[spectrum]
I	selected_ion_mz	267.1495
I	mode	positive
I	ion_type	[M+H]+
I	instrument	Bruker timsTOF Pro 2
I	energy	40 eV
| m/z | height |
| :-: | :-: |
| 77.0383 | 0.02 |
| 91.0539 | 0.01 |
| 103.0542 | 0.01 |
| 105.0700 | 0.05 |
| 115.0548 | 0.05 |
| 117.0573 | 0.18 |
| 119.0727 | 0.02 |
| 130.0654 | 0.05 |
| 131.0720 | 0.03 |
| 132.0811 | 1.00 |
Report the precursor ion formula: C17H19N2O+. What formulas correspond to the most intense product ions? 132.0811 C9H10N+; 130.0654 C9H8N+; 117.0573 C8H7N+; 115.0548 C9H7+; 105.0700 C8H9+. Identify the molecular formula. C17H18N2O. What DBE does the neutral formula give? 10. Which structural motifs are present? amide; aniline nitrogen; benzene ring. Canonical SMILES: Cc1ccc(NC(=O)CN2CCc3ccccc32)cc1.
